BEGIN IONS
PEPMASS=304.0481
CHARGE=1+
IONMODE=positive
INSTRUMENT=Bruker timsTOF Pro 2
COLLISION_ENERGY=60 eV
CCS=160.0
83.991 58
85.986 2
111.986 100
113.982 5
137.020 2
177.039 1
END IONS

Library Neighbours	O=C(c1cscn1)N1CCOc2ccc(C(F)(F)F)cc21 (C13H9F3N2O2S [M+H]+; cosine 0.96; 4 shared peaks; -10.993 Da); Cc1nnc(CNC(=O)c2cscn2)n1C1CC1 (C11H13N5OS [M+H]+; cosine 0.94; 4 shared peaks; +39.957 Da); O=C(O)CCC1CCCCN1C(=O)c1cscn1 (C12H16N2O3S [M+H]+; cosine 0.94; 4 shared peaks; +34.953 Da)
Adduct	[M+H]+
Formula	C10H8F3N5OS
Fragments	111.986 C4H2NOS+, 83.991 C3H2NS+
Groups	amide, thiazole, trifluoromethyl
Smiles	n12c(nnc1C(F)(F)F)CN(C(=O)c1cscn1)CC2
